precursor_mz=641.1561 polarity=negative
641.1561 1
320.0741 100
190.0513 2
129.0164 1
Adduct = [2M-H]-
Formula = C16H13F2NO4
Groups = carboxylic acid, amide, benzene ring, aryl fluoride
Smiles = O=C(O)c1cccc(C(=O)NCCOc2ccc(F)cc2F)c1
Instrument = Bruker timsTOF Pro 2
Collision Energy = 20 eV
Ccs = 246.8
